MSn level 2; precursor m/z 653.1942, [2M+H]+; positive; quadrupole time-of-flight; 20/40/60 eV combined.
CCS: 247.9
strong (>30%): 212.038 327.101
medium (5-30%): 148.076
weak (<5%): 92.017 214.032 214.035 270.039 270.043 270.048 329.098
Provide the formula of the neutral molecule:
C14H18N2O5S
Top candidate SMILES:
C=CCNC(=O)COC(=O)c1ccc(S(=O)(=O)N(C)C)cc1
